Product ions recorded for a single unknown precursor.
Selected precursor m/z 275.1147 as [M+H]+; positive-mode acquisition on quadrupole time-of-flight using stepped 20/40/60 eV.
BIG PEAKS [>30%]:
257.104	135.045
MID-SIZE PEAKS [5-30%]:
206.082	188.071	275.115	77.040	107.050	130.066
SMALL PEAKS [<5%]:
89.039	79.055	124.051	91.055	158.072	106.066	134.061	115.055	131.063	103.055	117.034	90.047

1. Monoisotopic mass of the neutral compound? 274.1066
2. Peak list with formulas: 257.104 C13H13N4O2+; 206.082 C11H12NO3+; 188.071 C11H10NO2+; 135.045 C8H7O2+; 77.040 C6H5+
3. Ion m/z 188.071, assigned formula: C11H10NO2+
4. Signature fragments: 91.055 = benzyl/tropylium, 77.040 = phenyl
5. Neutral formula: C13H14N4O3
6. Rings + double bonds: 9
7. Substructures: carboxylic acid, amide, benzene ring
8. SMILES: O=C(CCn1cncn1)NCc1cccc(C(=O)O)c1
